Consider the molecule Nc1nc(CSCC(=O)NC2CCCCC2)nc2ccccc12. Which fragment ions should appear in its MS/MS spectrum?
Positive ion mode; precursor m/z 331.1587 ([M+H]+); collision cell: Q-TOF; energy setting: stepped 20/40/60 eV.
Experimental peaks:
[331.159,80],
[232.055,7],
[204.060,8],
[190.045,100],
[173.018,5],
[160.088,5],
[159.080,5],
[143.061,3],
[129.046,28],
[119.061,4]
Ion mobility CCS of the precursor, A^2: 183.1
